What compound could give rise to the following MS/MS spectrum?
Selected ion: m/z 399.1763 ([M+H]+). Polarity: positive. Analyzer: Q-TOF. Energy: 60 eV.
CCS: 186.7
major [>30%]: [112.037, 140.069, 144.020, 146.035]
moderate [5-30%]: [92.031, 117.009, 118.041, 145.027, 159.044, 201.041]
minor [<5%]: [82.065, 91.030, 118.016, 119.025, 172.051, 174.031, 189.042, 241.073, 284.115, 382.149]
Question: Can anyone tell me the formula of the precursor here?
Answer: C17H22F3N6O2+
Question: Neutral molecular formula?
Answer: C17H21F3N6O2
Question: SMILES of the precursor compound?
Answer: CCN(CC1CCN(C(=O)c2ccnc3c(C(N)=O)cnn23)C1)CC(F)(F)F
